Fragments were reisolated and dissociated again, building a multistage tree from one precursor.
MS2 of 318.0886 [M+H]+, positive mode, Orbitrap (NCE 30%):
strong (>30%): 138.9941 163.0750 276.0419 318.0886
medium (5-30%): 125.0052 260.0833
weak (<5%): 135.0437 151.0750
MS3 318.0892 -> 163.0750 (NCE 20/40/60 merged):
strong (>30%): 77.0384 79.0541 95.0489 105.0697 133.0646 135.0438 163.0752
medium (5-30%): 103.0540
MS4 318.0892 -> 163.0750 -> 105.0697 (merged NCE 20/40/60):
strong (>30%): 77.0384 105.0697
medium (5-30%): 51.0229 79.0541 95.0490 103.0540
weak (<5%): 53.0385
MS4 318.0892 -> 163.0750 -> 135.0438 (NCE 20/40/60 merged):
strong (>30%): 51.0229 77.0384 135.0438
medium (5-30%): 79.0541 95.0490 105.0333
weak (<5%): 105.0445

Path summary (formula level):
C17H17ClNO3+ -(C7H6ClNO)-> C10H11O2+ -(C2H2O2)-> C8H9+
C17H17ClNO3+ -(C7H6ClNO)-> C10H11O2+ -(C2H4)-> C8H7O2+
{"formula": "C17H16ClNO3", "smiles": "C(CC)c1cc2c(cc1NC(=O)c1ccccc1Cl)OCO2"}
